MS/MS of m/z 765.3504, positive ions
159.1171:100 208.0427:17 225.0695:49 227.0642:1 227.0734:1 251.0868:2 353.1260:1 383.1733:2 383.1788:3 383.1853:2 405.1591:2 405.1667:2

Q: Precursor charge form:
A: [2M+H]+
Q: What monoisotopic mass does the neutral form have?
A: 382.1715
Q: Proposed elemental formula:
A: C22H26N2O2S
Q: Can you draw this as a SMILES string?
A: CC(=O)Nc1ccc(SCC(=O)NC(C)c2ccc3c(c2)CCCC3)cc1
Q: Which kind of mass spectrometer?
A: Bruker timsTOF Pro 2
Q: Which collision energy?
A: 40 eV
Q: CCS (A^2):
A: 266.6
